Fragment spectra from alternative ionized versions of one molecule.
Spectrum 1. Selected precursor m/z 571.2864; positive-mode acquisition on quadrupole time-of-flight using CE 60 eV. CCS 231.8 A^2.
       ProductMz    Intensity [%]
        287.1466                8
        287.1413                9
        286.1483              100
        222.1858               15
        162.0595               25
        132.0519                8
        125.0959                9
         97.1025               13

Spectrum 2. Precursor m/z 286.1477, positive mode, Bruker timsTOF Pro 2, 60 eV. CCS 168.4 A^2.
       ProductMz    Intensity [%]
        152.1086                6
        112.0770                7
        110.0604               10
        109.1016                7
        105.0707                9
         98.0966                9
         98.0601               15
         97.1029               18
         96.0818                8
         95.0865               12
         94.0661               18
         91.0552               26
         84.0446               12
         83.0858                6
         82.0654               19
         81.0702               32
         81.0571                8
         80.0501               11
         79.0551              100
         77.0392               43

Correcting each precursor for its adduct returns 285.1396 from 571.2864 as [2M+H]+, 285.1404 from 286.1477 as [M+H]+.
FORMULA: C14H23NO3S
FRAGMENTS: from the [M+H]+ precursor, 91.0552 C7H7+, 82.0654 C5H8N+, 81.0702 C6H9+, 79.0551 C6H7+, 77.0392 C6H5+
SMILES: O=C(C1CCCC1(C)C)N1CC(C2CS(=O)(=O)C2)C1
NAME: 3-[1-(2,2-dimethylcyclopentanecarbonyl)azetidin-3-yl]-1lambda6-thietane-1,1-dione
